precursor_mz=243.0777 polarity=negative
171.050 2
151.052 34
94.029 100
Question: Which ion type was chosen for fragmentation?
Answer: [M-H]-
Question: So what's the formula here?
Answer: C13H12N2O3
Question: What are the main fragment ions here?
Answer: 151.052 C7H7N2O2-; 94.029 C5H4NO-
Question: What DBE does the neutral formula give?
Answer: 9
Question: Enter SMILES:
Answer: CNC(=O)c1cc(Oc2cccc(O)c2)ccn1
Question: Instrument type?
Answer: Bruker timsTOF Pro 2
Question: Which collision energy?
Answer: 40 eV
Question: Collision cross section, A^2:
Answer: 166.8
